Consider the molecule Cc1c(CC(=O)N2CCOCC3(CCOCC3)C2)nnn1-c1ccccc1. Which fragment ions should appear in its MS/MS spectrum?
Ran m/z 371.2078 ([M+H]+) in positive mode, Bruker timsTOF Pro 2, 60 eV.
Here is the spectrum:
77.040,15%[C6H5+]  79.056,7%[C6H7+]  91.055,8%[C7H7+]  115.055,9%  128.052,11%  143.074,23%
144.082,100%
Ion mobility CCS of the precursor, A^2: 192.7
